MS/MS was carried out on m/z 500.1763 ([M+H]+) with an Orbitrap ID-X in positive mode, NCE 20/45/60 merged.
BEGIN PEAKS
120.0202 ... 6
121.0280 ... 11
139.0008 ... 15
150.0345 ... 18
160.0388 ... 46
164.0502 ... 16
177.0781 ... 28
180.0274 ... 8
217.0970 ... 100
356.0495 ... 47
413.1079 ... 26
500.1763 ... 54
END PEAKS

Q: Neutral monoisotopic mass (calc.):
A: 499.1690
Q: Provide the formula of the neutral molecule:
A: C24H26FN5O4S
Q: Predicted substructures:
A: amide; tertiary amine; benzene ring; morpholine; aryl fluoride
Q: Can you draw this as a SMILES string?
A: O=C(NCCCN1CCOCC1)c1ccc(OCc2nnc(C(=O)Nc3ccccc3F)s2)cc1
Q: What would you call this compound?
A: N-(2-FLUOROPHENYL)-5-[(4-{[3-(MORPHOLIN-4-YL)PROPYL]CARBAMOYL}PHENOXY)METHYL]-1,3,4-THIADIAZOLE-2-CARBOXAMIDE
